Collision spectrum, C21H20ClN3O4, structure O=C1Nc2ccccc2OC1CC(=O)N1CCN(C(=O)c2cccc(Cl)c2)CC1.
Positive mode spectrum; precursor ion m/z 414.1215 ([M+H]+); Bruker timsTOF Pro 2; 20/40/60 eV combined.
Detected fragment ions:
strong (>30%): 120.045 138.995 148.040 190.050 225.079 414.122
medium (5-30%): 111.000
weak (<5%): 182.037
CCS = 198.7
